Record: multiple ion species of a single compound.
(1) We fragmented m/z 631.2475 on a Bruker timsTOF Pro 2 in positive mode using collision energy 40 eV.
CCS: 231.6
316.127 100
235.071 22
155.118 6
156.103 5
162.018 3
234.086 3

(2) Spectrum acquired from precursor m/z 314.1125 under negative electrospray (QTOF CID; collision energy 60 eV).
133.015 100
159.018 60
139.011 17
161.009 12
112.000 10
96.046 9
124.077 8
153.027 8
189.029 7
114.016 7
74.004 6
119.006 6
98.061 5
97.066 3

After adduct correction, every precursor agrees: 315.1201 from 631.2475 as [2M+H]+; 315.1198 from 314.1125 as [M-H]-.
- Chemical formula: C14H16F3N3O2
- Write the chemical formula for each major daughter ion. from the [M-H]- precursor, 161.009 C6H2F3NO-, 159.018 C6H2F3N2-, 139.011 C6HF2N2-, 133.015 C5H2F3N-, 112.000 C5F2N-
- Which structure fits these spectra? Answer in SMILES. O=C(NC1CN(C(=O)c2c[nH]c(C(F)(F)F)c2)C1)C1CCC1
